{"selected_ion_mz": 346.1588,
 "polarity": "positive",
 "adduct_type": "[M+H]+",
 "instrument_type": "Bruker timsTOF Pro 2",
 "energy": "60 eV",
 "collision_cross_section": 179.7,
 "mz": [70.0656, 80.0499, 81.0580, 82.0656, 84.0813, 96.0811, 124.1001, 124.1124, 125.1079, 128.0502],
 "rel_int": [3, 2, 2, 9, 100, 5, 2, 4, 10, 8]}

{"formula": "C18H23N3O2S", "groups": "tertiary amine; sulfonamide; benzene ring; pyridine; piperazine; pyrrolidine", "smiles": "CCC1CN2CCCC2CN1S(=O)(=O)c1cccc2cnccc12"}
